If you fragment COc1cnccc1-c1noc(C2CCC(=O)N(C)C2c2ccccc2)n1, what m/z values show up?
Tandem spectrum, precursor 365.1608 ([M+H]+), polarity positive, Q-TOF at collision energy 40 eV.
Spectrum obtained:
Intense, above 30% of base peak: 151.0506 / 162.0303 / 204.0773 / 365.1611 | Moderate, 5-30%: 100.0763 / 117.0705 / 120.0449 / 121.0403 / 131.0497 / 135.0547 / 136.0512 / 150.0668 / 190.0616 / 224.0831 / 246.0882 / 266.0928
Collision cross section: 193.7
